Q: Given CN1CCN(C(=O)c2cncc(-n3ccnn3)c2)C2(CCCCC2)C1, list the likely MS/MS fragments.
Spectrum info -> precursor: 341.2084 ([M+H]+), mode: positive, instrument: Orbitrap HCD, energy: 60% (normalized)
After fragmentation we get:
44.0493 / 9 = C2H6N+
55.0540 / 7 = C4H7+
63.0227 / 5 = C5H3+
67.0539 / 25 = C5H7+
76.0179 / 9 = C5H2N+
90.0335 / 20 = C6H4N+
93.0696 / 5 = C7H9+
95.0852 / 34 = C7H11+
117.0445 / 72 = C7H5N2+
118.0523 / 9 = C7H6N2+
121.0519 / 3
126.1275 / 9 = C8H16N+
135.0551 / 75 = C7H7N2O+
145.0395 / 100 = C8H5N2O+
147.0552 / 7 = C8H7N2O+
148.0630 / 69 = C8H8N2O+
162.0787 / 6 = C9H10N2O+
171.0550 / 3 = C10H7N2O+
188.0820 / 34 = C10H10N3O+
